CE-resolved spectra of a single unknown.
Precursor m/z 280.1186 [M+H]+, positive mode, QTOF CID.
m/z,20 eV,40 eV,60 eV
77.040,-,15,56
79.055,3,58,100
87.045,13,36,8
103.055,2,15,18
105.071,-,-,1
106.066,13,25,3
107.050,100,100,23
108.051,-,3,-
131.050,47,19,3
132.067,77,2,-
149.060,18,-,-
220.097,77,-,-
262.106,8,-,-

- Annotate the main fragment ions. 220.097 C12H14NO3+, 149.060 C9H9O2+, 132.067 C5H10NO3+, 131.050 C9H7O+, 106.066 C7H8N+, 103.055 C8H7+, 87.045 C4H7O2+, 79.055 C6H7+
- Molecular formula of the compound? C14H17NO5
- Structural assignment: C(=O)(NC(CC(=O)O)c1ccccc1)C1COCCO1
